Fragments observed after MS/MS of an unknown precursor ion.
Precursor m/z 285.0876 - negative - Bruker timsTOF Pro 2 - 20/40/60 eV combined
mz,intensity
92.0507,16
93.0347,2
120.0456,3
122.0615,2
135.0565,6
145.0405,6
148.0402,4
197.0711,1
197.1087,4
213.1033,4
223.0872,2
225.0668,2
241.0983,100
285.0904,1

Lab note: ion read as [M-H]-, so M = 285.0876 + 1.0073 = 286.0949 Da.
Of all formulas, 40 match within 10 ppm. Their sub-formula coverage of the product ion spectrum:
C10H15ClN6O2 +1.3 ppm, 93%
C15H14N2O4 -1.7 ppm, 99%
C8H14N8O2S -4.1 ppm, 92%
No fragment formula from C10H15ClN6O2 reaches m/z 197.1087, yet C15H14N2O4 explains it as C13H13N2-.
The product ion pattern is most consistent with C15H14N2O4 (mass error -1.7 ppm, RDBE 10).
Fragment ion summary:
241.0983 C14H13N2O2-, loss of carbon dioxide (CO2)
213.1033 C13H13N2O-, loss of C2O3
197.1087 C13H13N2-, loss of C2O4
148.0402 C8H6NO2-, loss of C7H7NO2
145.0405 C8H5N2O-, loss of C7H8O3
135.0565 C7H7N2O-, loss of C8H6O3
92.0507 C6H6N-, loss of C9H7NO4
Likely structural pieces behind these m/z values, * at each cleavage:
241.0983 *C1c2ccoc2CCN1C(=O)c1cnccc1C
145.0405 *CN(*)C(=O)c1cnccc1C
135.0565 *N(*)C(=O)c1cnccc1C
92.0507 *c1cnccc1C
Verdict: Cc1ccncc1C(=O)N1CCc2occc2C1C(=O)O (formula C15H14N2O4).
